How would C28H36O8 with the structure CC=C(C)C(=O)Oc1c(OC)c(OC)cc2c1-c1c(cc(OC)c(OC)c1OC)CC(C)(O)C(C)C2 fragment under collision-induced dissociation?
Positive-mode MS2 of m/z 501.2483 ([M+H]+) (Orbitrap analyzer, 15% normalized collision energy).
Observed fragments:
{"mz_values": [83.0488, 337.1436, 341.1743, 345.1329, 369.1695, 370.1772, 401.1960, 483.2373],
 "intensity_values": [0.08, 0.08, 0.02, 0.02, 0.11, 0.05, 1.00, 0.18],
 "ion": ["C5H7O+", "C21H21O4+", "C21H25O4+", "C19H21O6+", "C22H25O5+", "C22H26O5+", "C23H29O6+", "C28H35O7+"]}
